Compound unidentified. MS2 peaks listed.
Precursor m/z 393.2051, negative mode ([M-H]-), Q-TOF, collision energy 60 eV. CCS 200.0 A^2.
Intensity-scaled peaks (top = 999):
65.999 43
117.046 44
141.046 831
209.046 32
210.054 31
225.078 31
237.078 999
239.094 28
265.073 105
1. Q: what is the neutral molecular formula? C21H26N6O2
2. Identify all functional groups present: amide, tertiary amine, benzene ring, pyrrolidine, pyrazole, pyrimidine
3. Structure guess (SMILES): O=C(CCc1nc2c(cnn2-c2ccccc2)c(=O)[nH]1)NCC1CCC(C)N1C
